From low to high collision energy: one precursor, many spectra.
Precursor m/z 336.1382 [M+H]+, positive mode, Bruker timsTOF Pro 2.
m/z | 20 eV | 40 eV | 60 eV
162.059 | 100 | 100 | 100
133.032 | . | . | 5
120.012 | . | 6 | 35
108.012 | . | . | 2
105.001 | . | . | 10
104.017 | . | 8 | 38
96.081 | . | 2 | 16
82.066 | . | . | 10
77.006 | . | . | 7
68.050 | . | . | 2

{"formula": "C16H21N3O3S", "smiles": "CC1CS(=O)(=O)CCN1Cc1nc(CCc2ccccc2)no1"}
